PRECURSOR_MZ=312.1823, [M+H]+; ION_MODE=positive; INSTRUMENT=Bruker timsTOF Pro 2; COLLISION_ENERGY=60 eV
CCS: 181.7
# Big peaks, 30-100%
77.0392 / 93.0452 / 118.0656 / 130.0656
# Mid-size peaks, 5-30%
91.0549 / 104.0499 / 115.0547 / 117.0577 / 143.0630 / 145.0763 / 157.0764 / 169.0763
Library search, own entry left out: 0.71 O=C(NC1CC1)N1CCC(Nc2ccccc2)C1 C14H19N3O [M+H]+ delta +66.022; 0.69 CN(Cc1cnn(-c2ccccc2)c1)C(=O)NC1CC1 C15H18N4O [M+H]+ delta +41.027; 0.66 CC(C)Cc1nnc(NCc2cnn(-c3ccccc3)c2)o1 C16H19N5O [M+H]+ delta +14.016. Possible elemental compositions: C17H21N5O (+1.3 ppm), C14H22FN5O2 (-2.3 ppm), C11H23F2N5O3 (-6.0 ppm), C13H27ClFN3O2 (-8.2 ppm); 21 CHNOPSFCl formulas within 10 ppm. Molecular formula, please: C17H21N5O. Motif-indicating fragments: 77.0392 = phenyl. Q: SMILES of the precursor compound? CCCCc1noc(CNc2cnn(-c3ccccc3)c2C)n1.
